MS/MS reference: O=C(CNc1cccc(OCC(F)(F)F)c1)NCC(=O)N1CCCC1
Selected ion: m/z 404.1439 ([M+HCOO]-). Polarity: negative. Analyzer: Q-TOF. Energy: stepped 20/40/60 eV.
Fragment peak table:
107.0379:7 170.0427:8 190.0479:25 338.1342:12 358.1390:100
Ion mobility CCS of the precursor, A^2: 183.7
